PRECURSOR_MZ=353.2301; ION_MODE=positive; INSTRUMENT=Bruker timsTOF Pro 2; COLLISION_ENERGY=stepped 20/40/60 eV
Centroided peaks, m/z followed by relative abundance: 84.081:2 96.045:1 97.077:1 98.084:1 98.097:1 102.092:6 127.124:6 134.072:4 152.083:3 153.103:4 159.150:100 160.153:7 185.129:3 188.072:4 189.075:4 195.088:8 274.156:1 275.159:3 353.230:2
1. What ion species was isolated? [M+H]+
2. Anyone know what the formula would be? C16H28N6O3
3. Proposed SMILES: COCCN1CCN(C(=O)NCc2nnc(C3CCCO3)[nH]2)CC1C
4. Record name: 4-(2-methoxyethyl)-3-methyl-N-{[5-(oxolan-2-yl)-4H-1,2,4-triazol-3-yl]methyl}piperazine-1-carboxamide
